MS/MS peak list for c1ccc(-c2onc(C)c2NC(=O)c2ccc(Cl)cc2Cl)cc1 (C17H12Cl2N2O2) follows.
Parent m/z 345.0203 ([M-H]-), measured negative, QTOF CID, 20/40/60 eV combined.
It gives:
131.0371 (16), 144.9614 (13), 169.9568 (4), 172.0631 (2), 198.9592 (64), 240.0220 (2), 260.0059 (11), 268.0178 (14), 275.9993 (11), 301.0310 (15), 303.9952 (100), 345.0218 (77)
